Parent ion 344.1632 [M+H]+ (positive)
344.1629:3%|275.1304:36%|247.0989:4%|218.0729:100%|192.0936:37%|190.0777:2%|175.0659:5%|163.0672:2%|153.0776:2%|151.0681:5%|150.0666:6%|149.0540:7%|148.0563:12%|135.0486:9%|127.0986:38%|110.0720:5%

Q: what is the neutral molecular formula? C16H18FN7O. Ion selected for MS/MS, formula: C16H19FN7O+. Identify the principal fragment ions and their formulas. 218.0729 C11H9FN3O+; 192.0936 C10H11FN3+; 127.0986 C5H11N4+. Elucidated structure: Cc1cc(NC(=O)NCCCn2ccnn2)nn1-c1cccc(F)c1. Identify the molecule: 3-[1-(3-fluorophenyl)-5-methyl-1H-pyrazol-3-yl]-1-[3-(1H-1,2,3-triazol-1-yl)propyl]urea. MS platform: Bruker timsTOF Pro 2. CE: 20/40/60 eV combined. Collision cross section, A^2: 181.7.
